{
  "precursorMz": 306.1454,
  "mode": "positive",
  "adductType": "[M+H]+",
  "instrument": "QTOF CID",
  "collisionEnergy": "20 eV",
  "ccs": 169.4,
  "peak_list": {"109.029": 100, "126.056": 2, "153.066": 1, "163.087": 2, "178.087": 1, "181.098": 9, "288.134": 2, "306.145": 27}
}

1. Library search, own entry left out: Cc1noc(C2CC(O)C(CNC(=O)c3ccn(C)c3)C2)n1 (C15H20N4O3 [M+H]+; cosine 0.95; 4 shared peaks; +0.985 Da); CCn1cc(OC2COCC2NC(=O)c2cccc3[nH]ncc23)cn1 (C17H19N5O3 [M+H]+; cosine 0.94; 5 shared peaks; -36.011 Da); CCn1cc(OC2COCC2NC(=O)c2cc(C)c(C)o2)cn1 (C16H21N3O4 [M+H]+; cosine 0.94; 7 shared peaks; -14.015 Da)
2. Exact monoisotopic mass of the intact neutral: 305.1376
3. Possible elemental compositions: C15H19N3O4 (+1.9 ppm), C9H20N7O3P (+5.2 ppm), C10H19F4N3O3 (+6.1 ppm), C15H22ClF2NO (+7.6 ppm); 26 CHNOPSFCl formulas within 10 ppm
4. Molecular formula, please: C15H19N3O4
5. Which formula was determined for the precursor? C15H20N3O4+
6. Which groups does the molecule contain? amide, furan, pyrazole
7. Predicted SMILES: CCn1cc(OC2COCC2NC(=O)c2ccoc2C)cn1
